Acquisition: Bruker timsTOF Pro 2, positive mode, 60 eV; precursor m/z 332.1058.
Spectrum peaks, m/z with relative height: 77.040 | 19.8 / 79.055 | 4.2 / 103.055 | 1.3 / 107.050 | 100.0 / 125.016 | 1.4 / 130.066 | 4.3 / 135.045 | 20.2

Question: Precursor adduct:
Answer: [M+H]+
Question: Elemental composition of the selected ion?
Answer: C18H19ClNO3+
Question: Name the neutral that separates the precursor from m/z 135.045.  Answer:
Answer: C10H12ClNO
Question: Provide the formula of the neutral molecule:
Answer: C18H18ClNO3
Question: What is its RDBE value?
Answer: 10
Question: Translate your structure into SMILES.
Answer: O=C(O)c1ccc(CN2CCOC(c3ccc(Cl)cc3)C2)cc1
